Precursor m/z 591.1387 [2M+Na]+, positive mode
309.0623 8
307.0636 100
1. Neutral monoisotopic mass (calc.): 284.0743
2. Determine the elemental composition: C11H13FN4O2S
3. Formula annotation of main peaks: 307.0636 C11H13FN4NaO2S+
4. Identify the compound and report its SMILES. c1nc(S(=O)(=O)Nc2ncccc2F)cn1C(C)C
5. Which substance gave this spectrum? N-(3-fluoropyridin-2-yl)-1-(propan-2-yl)-1H-imidazole-4-sulfonamide
6. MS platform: Bruker timsTOF Pro 2
7. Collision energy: 20/40/60 eV combined
8. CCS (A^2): 232.1
